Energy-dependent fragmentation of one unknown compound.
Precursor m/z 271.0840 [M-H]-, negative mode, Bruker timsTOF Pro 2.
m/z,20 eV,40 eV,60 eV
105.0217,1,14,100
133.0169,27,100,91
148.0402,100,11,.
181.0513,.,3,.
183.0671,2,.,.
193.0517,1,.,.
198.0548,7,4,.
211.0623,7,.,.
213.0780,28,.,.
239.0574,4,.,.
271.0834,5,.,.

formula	C13H12N4O3
smiles	COc1cc(C#N)ccc1OCC(=O)Nc1cc[nH]n1
